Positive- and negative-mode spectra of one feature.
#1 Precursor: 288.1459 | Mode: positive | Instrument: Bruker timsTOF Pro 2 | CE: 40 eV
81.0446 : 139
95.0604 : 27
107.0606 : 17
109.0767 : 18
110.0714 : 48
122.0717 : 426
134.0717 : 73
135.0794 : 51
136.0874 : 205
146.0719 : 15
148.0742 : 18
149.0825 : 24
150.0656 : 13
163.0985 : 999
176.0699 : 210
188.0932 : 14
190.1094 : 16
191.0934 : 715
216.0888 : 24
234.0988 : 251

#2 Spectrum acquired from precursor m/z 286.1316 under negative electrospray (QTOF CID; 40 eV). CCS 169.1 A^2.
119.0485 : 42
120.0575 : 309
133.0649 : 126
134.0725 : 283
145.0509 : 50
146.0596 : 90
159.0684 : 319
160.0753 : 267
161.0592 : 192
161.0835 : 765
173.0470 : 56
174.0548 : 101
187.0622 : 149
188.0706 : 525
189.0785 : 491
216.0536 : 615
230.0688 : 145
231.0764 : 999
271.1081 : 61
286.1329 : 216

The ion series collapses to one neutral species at 287.1386 from 288.1459 as [M+H]+; 287.1389 from 286.1316 as [M-H]-.
formula: C14H17N5O2
fragments: from the [M-H]- precursor, 271.1081 C13H13N5O2-; 231.0764 C10H9N5O2-; 230.0688 C10H8N5O2-; 216.0536 C9H6N5O2-
smiles: CC=CCn1c(=O)c2c(nc3[nH]c(C)c(C)n32)n(C)c1=O
